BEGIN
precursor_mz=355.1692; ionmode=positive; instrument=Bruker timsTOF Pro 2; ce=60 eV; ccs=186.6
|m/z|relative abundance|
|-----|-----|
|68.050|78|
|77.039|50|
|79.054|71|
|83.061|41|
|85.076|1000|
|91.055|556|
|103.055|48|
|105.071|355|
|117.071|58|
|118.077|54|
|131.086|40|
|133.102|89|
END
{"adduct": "[M+H]+", "neutral_mass": "354.1613", "formula": "C17H26N2O4S", "rdbe": "6", "smiles": "CCC(C)c1ccc(S(=O)(=O)N2CCN(C(=O)C(C)O)CC2)cc1"}
